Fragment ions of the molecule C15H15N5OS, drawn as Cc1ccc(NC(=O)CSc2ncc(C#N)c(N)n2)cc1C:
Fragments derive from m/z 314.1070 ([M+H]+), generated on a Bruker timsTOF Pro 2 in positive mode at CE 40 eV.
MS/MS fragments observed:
71.991 : 7, 79.029 : 6, 81.045 : 4, 106.041 : 49, 107.073 : 2, 165.024 : 100, 167.016 : 2, 167.022 : 7, 193.017 : 3
CCS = 178.0
